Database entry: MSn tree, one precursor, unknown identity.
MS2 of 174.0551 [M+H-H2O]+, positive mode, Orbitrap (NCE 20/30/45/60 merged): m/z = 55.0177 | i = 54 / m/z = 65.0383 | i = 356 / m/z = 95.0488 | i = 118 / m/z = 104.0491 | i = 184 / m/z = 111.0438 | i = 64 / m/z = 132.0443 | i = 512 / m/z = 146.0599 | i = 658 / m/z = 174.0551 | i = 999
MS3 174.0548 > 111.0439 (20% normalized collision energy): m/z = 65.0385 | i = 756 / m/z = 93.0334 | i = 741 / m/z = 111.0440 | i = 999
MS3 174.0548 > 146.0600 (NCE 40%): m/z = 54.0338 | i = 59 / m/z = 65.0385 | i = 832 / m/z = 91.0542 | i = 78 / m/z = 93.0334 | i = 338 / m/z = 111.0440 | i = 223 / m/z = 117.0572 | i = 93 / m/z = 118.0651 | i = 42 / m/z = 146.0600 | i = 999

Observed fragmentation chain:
C10H8NO2+ -(CO)-> C9H8NO+
Formula	C10H9NO3
Smiles	C(CC(=O)O)c1nc2ccccc2o1
